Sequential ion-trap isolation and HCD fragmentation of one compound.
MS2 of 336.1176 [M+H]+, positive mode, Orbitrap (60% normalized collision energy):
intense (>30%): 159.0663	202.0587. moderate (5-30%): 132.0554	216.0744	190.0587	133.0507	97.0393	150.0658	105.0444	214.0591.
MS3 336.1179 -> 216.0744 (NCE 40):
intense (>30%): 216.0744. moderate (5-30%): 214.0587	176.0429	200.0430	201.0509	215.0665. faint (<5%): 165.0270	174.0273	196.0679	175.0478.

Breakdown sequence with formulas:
C14H13F3N7+ -(C5H4N4)-> C9H9F3N3+
Predicted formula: C14H12F3N7
Canonical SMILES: FC(F)(F)c1ccnc(N(C)C2CN(c3nccnc3C#N)C2)n1
